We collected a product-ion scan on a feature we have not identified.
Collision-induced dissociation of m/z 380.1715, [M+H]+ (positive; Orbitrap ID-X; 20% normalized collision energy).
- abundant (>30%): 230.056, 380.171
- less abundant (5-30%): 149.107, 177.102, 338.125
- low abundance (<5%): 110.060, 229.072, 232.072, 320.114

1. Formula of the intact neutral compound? C20H21N5O3
2. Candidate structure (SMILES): C(c1ccccn1)N(C(=O)c1cnc2c(c1)c(=O)[nH]c(=O)n2C1CC1)C(C)C
